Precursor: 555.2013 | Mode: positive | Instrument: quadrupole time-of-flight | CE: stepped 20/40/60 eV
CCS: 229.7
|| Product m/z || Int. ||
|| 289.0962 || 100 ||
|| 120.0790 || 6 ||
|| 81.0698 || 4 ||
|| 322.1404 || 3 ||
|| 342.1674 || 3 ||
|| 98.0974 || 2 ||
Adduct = [2M+Na]+
Formula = C13H15FN2O3
Precursor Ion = C26H30F2N4NaO6+
Fragments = 289.0962 C13H15FN2NaO3+, 120.0790 C6H11NNa+, 81.0698 C6H9+
Smiles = O=C(NC1(C(=O)O)CCCCC1)c1ccncc1F
